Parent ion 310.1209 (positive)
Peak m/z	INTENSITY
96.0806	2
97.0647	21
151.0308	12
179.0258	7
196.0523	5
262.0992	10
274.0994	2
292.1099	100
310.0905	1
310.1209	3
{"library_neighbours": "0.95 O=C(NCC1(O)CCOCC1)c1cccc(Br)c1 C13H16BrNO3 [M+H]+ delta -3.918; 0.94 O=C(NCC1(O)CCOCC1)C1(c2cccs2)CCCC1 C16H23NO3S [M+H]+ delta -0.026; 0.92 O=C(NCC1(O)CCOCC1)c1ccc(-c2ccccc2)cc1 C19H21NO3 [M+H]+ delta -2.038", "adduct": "[M+H]+", "neutral_mass": "309.1132", "candidate_formulas": "C9H20ClN7OS (-0.8 ppm), C16H20ClNO3 (+1.5 ppm), C14H22ClF2NS (+2.2 ppm); 19 CHNOPSFCl formulas within 5 ppm", "formula": "C16H20ClNO3", "precursor_ion": "C16H21ClNO3+", "smiles": "C1(O)(CNC(=O)C2(c3ccc(Cl)cc3)CC2)CCOCC1", "instrument": "Orbitrap ID-X", "collision_energy": "15% (normalized)"}
